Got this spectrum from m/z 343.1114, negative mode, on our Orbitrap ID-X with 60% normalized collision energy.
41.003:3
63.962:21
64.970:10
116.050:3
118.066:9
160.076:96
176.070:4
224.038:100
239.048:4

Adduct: [M-H]-
Formula: C18H20N2O3S
Precursor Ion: C18H19N2O3S-
Smiles: CC(=O)N1CCc2cc(S(=O)(=O)NC(C)c3ccccc3)ccc21
